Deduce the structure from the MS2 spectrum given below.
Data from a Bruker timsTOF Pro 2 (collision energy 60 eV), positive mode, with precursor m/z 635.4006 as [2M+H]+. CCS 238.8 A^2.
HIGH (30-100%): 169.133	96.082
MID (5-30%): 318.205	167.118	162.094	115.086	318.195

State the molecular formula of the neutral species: C15H23N7O
Compound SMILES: n12ncnc1nc(C)cc2NC1CCN(CC(=O)N(C)C)CC1
